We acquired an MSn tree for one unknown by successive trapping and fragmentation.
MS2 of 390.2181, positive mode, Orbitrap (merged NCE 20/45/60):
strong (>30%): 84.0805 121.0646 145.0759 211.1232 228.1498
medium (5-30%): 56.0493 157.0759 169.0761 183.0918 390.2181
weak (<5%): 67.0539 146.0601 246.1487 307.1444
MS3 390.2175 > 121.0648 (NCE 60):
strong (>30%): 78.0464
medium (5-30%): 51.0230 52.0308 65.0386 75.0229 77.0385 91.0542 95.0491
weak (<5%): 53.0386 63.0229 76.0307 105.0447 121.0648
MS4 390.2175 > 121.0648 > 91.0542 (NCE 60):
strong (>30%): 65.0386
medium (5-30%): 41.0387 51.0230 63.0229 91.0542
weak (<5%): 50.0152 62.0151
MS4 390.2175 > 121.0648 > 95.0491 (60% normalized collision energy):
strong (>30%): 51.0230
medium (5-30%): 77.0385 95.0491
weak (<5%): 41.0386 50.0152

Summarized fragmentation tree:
C24H28N3O2+ -(C16H19N3O)-> C8H9O+ -(CH2O)-> C7H7+
C24H28N3O2+ -(C16H19N3O)-> C8H9O+ -(C2H2)-> C6H7O+
adduct	[M+H]+
formula	C24H27N3O2
name	R-IMPP
smiles	COc1ccc(CCC(=O)N(c2nccc3ccccc23)C2CCCNC2)cc1
